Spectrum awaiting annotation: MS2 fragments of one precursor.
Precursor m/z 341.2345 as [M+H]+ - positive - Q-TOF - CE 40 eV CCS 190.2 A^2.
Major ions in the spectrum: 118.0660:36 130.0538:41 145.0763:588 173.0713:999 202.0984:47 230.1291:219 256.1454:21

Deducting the [M+H]+ adduct from the precursor gives 341.2345 - 1.0073 = 340.2272 Da.
formula_candidates=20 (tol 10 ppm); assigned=C20H28N4O; error=+2.7 ppm; rdbe=9
Peak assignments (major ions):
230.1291 C13H16N3O+, loss of C7H13N
202.0984 C11H12N3O+, loss of C9H17N
173.0713 C10H9N2O+, loss of C10H20N2
145.0763 C9H9N2+, loss of C11H20N2O
130.0538 C8H6N2+, loss of C12H23N2O
The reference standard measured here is 3-[4-(cyclobutylmethyl)-1,4-diazepane-1-carbonyl]-5-(dimethylamino)benzonitrile, C20H28N4O, CN(C)c1cc(C#N)cc(C(=O)N2CCCN(CC3CCC3)CC2)c1.
